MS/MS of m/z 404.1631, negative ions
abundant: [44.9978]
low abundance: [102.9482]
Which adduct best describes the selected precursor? [M+HCOO]-. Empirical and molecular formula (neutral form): C19H22FN3O3. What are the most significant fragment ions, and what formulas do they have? 44.9978 CHO2-. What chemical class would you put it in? Quinolines and derivatives / Quinoline carboxylic acids. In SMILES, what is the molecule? CCN1CCN(c2cc3c(cc2F)c(=O)c(C(=O)O)cn3C2CC2)CC1. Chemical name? Enrofloxacin. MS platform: Orbitrap ID-X. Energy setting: NCE 60.
